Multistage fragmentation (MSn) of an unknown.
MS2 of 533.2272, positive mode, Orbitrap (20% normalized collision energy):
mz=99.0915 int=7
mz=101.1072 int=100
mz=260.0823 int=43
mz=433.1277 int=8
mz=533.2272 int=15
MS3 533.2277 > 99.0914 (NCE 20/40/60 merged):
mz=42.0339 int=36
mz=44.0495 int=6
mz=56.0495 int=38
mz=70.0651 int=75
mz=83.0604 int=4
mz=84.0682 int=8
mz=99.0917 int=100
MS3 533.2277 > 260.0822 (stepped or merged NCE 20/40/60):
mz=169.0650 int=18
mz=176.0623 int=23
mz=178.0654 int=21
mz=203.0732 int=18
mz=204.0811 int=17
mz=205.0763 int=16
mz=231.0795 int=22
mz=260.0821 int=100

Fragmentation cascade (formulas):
C29H28F3N6O+ -(C24H17F3N4O)-> C5H11N2+
C29H28F3N6O+ -(C13H18F3N3)-> C16H10N3O+
Adduct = [M+H]+
Formula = C29H27F3N6O
Smiles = C1CN(C)CCN1Cc1ccc(NC(=O)c2ccc(C)c(C#Cc3cnc4[nH]ncc4c3)c2)cc1C(F)(F)F
